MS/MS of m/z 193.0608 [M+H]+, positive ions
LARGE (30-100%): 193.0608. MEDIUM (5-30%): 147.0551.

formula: C9H8N2O3
groups: carboxylic acid; benzene ring; imidazole
smiles: O=C(O)Cc1ccc2[nH]c(=O)[nH]c2c1
instrument: Orbitrap ID-X
collision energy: NCE 20%
